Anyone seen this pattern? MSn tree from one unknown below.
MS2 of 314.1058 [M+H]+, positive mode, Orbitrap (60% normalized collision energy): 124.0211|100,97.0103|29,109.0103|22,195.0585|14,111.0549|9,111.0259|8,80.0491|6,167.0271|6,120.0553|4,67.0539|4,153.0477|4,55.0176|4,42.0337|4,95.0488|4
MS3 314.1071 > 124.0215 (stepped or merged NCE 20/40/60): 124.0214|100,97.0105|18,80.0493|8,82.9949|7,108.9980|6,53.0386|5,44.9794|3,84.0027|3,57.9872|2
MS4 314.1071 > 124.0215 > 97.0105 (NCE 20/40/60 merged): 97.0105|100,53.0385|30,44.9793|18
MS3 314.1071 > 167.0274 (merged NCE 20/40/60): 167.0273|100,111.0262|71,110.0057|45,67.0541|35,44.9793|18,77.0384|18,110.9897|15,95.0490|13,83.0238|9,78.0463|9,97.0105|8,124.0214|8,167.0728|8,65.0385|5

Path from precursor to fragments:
C15H16N5OS+ -(C9H10N4O)-> C6H6NS+ -(CHN)-> C5H5S+
C15H16N5OS+ -(C8H9N3)-> C7H7N2OS+
Q: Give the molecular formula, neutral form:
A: C15H15N5OS
Q: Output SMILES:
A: CC(=NNC(=O)CCn1nnc2ccccc21)c1cccs1
